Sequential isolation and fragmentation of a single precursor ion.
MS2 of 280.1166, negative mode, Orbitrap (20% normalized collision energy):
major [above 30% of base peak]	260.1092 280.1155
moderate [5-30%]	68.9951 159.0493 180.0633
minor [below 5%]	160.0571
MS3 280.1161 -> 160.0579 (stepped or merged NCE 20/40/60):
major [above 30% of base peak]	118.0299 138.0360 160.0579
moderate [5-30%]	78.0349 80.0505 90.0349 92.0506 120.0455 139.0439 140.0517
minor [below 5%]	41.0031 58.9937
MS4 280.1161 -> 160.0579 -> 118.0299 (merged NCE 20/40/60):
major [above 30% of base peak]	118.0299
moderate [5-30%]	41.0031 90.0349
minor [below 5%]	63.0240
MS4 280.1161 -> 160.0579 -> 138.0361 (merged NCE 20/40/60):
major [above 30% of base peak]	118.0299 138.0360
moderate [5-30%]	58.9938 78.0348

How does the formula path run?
C12H17F3NO3- -(C5H9FO2)-> C7H8F2NO- -(F2H4)-> C7H4NO-
C12H17F3NO3- -(C5H9FO2)-> C7H8F2NO- -(FH3)-> C7H5FNO-
ADDUCT: [M-H]-
FORMULA: C12H18F3NO3
SMILES: CC(C)(C)OC(=O)N1CCC(C(=O)C(F)(F)F)CC1
